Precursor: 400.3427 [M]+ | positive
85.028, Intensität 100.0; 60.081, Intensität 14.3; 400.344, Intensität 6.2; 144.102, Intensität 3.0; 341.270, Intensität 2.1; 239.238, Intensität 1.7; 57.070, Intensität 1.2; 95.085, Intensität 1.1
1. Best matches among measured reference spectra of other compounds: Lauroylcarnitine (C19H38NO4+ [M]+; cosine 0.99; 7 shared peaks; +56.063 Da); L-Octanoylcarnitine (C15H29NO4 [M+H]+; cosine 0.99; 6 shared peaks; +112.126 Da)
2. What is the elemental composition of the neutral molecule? C23H46NO4+
3. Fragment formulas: 85.028 C4H5O2+; 60.081 C3H10N+
4. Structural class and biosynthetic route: Fatty acids > Fatty esters > Fatty acyl carnitines
5. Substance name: L-Palmitoylcarnitine
6. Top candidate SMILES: CCCCCCCCCCCCCCCC(=O)OC(CC(=O)O)C[N+](C)(C)C
7. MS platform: Orbitrap ID-X
8. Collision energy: NCE 30%
